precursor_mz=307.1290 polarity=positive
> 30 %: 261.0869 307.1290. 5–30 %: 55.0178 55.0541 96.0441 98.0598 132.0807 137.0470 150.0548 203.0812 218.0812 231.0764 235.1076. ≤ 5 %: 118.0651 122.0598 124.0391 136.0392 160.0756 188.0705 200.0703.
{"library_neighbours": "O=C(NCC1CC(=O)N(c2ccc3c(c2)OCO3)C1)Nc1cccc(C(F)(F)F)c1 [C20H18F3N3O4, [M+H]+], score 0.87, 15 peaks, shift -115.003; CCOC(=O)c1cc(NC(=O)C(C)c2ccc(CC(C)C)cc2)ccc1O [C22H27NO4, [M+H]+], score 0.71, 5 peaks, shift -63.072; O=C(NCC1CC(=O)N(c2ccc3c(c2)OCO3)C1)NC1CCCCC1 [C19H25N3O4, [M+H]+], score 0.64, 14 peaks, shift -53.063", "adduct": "[M+H]+", "formula": "C15H18N2O5", "fragments": "261.0869 C13H13N2O4+; 231.0764 C12H11N2O3+; 137.0470 C7H7NO2+", "smiles": "CCOC(=O)NCC1CC(=O)N(c2ccc3c(c2)OCO3)C1", "instrument": "Orbitrap ID-X", "collision_energy": "NCE 20/30/60 merged"}
